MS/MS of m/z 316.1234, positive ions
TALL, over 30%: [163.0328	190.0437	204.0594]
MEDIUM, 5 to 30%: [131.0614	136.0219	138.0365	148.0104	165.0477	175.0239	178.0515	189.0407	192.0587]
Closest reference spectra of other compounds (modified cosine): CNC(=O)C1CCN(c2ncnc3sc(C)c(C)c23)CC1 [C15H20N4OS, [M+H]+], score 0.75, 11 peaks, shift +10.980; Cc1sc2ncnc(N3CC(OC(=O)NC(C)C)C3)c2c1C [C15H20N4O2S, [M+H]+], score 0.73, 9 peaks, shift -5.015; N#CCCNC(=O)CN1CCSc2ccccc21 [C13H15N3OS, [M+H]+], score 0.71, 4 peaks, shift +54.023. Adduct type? [M+H]+. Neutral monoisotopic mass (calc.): 315.1154. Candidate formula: C15H17N5OS. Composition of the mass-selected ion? C15H18N5OS+. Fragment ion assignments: 204.0594 C10H10N3S+, 190.0437 C9H8N3S+, 163.0328 C8H7N2S+. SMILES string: Cc1noc(C2CCCN2c2ncnc3sc(C)c(C)c23)n1. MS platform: Bruker timsTOF Pro 2. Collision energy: 60 eV. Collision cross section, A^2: 171.6.
